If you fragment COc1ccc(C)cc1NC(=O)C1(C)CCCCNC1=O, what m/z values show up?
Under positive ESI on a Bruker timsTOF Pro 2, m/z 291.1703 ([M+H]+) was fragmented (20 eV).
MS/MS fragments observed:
strong (>30%): 154.087 [C8H12NO2+] 126.092 [C7H12NO+]
medium (5-30%): 98.097 [C6H12N+] 273.160 [C16H21N2O2+] 291.171 [C16H23N2O3+] 138.092 [C8H12NO+]
weak (<5%): 110.097 [C7H12N+] 83.086 [C6H11+]
